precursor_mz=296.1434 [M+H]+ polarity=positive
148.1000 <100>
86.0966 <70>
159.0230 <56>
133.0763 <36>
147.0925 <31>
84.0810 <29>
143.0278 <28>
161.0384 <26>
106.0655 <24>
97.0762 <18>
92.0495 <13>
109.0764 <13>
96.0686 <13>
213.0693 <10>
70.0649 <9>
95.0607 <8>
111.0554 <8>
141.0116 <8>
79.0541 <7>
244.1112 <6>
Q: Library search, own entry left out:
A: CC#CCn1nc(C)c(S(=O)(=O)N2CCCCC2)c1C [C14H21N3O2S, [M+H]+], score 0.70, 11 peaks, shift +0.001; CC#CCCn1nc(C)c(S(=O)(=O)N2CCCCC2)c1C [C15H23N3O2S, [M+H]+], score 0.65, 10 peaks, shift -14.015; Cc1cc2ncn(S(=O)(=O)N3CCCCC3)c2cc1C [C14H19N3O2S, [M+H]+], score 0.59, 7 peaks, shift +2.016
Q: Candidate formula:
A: C14H21N3O2S
Q: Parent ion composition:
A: C14H22N3O2S+
Q: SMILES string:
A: c1(C)nn(CC#CC)c(C)c1S(=O)(=O)N(CC)C1CC1
Q: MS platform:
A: Bruker timsTOF Pro 2
Q: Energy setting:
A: 40 eV
Q: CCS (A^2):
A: 167.7
